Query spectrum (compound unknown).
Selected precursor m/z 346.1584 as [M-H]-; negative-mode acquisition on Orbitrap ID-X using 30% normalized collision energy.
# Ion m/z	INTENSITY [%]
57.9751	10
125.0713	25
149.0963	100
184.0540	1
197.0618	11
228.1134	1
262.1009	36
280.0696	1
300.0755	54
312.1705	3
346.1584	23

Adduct [M-H]- -> M = 346.1584 + 1.0073 = 347.1657 Da
Considering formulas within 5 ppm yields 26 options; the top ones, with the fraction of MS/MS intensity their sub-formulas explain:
C11H22FN9OS +1.4 ppm, 77%
C9H24F2N7O3P +3.0 ppm, 72%
C18H25N3O2S -3.1 ppm, 77%
C18H22FN3O3 +3.3 ppm, 72%
C9H27FN7O2PS -3.4 ppm, 77%
Tie-break: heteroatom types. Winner C18H25N3O2S (-3.1 ppm, RDBE 8); runner-up C11H22FN9OS needs more element kinds.
Fragment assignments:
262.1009 C13H16N3OS-, loss of C5H8O
149.0963 C10H13O-, loss of C8H11N3OS
What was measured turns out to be CCCCC(=O)Nc1nnc(COc2ccc(C(C)(C)C)cc2)s1, i.e. C18H25N3O2S.
